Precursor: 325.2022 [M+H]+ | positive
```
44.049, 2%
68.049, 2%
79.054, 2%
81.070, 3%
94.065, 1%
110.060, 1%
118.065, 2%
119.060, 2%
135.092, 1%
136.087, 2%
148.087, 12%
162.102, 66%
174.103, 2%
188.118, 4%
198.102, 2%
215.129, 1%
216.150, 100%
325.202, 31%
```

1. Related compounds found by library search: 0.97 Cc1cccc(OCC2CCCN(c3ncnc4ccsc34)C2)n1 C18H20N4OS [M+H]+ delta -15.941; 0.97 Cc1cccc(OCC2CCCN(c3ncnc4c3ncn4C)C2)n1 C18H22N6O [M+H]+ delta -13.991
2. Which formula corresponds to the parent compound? C19H24N4O
3. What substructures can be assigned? pyridine, piperidine, pyrimidine
4. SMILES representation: Cc1cccc(OCC2CCCN(c3cc(C4CC4)ncn3)C2)n1
5. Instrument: Orbitrap ID-X
6. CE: merged NCE 20/30/60
